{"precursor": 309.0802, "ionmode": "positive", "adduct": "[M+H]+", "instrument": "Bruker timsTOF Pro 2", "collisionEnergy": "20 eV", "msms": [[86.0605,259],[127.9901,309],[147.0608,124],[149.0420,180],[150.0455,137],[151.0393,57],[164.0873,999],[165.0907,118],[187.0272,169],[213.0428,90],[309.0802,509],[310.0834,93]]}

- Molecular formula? C15H14ClFN2O2
- Any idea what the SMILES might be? N1(C(=O)c2cc(Cl)c[nH]2)CC(O)CC1c1ccc(F)cc1
- Best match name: 1-(4-chloro-1H-pyrrole-2-carbonyl)-5-(4-fluorophenyl)pyrrolidin-3-ol
